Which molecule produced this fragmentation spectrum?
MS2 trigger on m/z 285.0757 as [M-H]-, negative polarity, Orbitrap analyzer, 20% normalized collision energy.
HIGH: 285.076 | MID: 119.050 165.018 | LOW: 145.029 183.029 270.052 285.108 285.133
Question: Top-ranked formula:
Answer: C16H14O5
Question: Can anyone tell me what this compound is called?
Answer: Helichrysetin
Question: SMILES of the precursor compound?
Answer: Oc1cc(O)c(C(=O)C=Cc2ccc(O)cc2)c(OC)c1
